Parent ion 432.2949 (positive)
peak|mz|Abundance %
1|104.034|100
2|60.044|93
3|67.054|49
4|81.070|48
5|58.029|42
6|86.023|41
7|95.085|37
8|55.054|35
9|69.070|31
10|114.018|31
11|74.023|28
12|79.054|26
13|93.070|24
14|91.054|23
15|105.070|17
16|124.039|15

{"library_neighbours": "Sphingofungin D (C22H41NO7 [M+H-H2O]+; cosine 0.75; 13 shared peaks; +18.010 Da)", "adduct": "[M+H]+", "candidate_formulas": "C22H41NO7 (-1.6 ppm), C19H41F3N3O2P (-2.8 ppm), C20H41ClF3N3O (-3.3 ppm); 19 CHNOPSFCl formulas within 5 ppm", "formula": "C22H41NO7", "precursor_ion": "C22H42NO7+", "fragments": "104.034 C3H6NO3+, 95.085 C7H11+, 86.023 C3H4NO2+, 81.070 C6H9+, 67.054 C5H7+, 60.044 C2H6NO+, 58.029 C2H4NO+, 55.054 C4H7+", "class": "Fatty Acyls / Fatty acids and conjugates", "smiles": "CCCCCCC(O)CCCCCCC=CC(O)C(OC(C)=O)C(O)C(N)C(=O)O", "name": "Fumifungin", "reported_from": "Aspergillus fumigatus", "instrument": "Orbitrap ID-X", "collision_energy": "NCE 60"}
